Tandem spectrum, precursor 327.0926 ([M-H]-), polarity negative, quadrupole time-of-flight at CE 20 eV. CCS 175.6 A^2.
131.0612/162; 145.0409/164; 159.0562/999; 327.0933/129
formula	C16H16N4O2S
fragments	159.0562 C9H7N2O-, 145.0409 C8H5N2O-, 131.0612 C8H7N2-
rdbe	11
name	N-[(5-ethyl-1,3-thiazol-2-yl)methyl]-2-(2-oxo-1,2-dihydroquinoxalin-1-yl)acetamide
smiles	CCc1cnc(CNC(=O)Cn2c(=O)cnc3ccccc32)s1
